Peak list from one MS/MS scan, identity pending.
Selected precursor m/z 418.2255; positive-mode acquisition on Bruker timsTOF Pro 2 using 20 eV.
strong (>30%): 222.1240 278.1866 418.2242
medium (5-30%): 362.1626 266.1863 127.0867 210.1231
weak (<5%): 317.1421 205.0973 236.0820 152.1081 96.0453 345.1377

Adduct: [M+H]+
Neutral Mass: 417.2176
Formula: C21H28FN5O3
Groups: amide; lactam; methoxy; pyridine; pyrazole; aryl fluoride
Smiles: COCCn1cc(C2C(CNC(=O)c3ccncc3F)CC(=O)N2C(C)(C)C)cn1
